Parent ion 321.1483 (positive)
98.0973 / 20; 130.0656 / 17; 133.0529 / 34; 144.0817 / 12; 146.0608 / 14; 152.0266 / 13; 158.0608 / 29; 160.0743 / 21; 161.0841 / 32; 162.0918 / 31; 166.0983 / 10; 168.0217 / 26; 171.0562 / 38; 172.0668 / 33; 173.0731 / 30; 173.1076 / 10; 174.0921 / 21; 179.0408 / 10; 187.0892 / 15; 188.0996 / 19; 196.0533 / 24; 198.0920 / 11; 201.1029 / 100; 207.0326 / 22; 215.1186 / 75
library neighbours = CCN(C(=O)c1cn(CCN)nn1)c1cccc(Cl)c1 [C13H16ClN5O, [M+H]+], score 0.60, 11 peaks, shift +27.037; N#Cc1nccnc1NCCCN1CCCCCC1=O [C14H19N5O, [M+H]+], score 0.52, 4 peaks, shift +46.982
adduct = [M+H]+
neutral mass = 320.1404
formula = C16H21ClN4O
fragments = 168.0217 C8H7ClNO+; 146.0608 C9H8NO+; 130.0656 C9H8N+
smiles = C(Cn1cc(C(=O)N(CC)c2ccccc2Cl)nn1)C(C)C
instrument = Bruker timsTOF Pro 2
collision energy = 40 eV
ccs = 171.9
